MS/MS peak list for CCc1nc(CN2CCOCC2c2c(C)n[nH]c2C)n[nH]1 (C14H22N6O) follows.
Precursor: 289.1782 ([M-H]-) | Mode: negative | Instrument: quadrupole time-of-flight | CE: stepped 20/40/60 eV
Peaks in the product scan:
Mass|abundance (%)
289.1784|14
193.1089|51
165.1142|3
165.0765|3
137.0726|100
136.0627|3
110.0721|17
109.0651|22
107.0611|3
96.0460|10
95.0498|9
CCS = 172.2
